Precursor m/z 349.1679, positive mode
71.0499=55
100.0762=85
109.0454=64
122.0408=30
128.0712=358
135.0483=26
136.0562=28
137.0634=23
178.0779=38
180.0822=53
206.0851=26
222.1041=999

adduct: [M+H]+
candidate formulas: C17H21FN4O3 (+2.5 ppm), C15H18F2N8 (-4.7 ppm), C10H26FN4O6P (+9.3 ppm); 58 CHNOPSFCl formulas within 10 ppm
formula: C17H21FN4O3
precursor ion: C17H22FN4O3+
smiles: c1c(-c2noc(C3OCCC3CN)n2)ccc(N2CCOCC2)c1F
name: 1-[(2S,3S)-2-{3-[3-fluoro-4-(morpholin-4-yl)phenyl]-1,2,4-oxadiazol-5-yl}oxolan-3-yl]methanamine
instrument: Bruker timsTOF Pro 2
collision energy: stepped 20/40/60 eV
ccs: 193.4
